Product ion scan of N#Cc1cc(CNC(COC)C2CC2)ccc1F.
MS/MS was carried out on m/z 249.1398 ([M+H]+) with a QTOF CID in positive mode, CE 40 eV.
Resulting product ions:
strong (>30%): 67.0540 [C5H7+] 134.0401 [C8H5FN+]
medium (5-30%): 65.0386 [C5H5+]
weak (<5%): 69.0695 [C5H9+] 99.0803 [C6H11O+] 107.0308 [C7H4F+] 161.0954 165.0807 [C9H10FN2+]
CCS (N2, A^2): 161.7
